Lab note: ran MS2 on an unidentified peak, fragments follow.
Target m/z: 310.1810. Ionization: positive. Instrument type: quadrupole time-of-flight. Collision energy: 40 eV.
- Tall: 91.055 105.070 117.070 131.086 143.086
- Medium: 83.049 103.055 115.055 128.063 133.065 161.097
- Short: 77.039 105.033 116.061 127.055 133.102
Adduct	[M+H]+
Formula	C20H23NO2
Rdbe	10
Smiles	O=C(NCCc1ccccc1)C1(c2ccccc2)CCOCC1
